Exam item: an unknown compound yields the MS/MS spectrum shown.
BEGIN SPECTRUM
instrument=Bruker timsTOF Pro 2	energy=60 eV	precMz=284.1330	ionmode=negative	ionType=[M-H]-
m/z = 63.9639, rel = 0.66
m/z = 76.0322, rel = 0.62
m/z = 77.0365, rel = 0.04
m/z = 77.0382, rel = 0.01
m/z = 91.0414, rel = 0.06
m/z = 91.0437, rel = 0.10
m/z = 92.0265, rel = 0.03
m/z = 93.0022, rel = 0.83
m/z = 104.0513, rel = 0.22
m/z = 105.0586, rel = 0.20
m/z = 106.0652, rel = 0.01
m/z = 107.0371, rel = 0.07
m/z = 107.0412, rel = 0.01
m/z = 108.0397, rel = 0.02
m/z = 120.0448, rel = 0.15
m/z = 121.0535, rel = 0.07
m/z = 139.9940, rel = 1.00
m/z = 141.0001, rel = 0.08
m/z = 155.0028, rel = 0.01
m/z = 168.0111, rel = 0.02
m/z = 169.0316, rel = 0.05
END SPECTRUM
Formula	C14H23NO3S
Smiles	CCS(=O)(=O)c1ccc(NCC(C)(O)C(C)C)cc1
